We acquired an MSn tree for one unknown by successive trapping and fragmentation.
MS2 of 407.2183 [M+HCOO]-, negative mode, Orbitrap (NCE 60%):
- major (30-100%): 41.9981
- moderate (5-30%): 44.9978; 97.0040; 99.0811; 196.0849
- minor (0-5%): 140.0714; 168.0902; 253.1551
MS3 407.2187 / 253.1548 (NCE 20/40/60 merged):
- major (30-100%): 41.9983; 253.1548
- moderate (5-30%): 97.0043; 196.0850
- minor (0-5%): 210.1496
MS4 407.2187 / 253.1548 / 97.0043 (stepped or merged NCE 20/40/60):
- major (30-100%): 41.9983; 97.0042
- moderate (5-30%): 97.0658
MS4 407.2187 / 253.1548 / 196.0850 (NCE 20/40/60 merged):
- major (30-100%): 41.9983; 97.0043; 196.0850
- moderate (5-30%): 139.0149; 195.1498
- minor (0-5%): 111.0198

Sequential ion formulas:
C21H31N2O6-, minus C8H10O3 gives C13H21N2O3-, minus C4H9 gives C9H12N2O3-
1. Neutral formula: C20H30N2O4
2. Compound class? Organic acids and derivatives > Carboxylic acids and derivatives > Amino acids, peptides, and analogues
3. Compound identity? Z-Ile-Leu-aldehyde
4. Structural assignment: CCC(C)C(NC(=O)OCc1ccccc1)C(=O)NC(C=O)CC(C)C
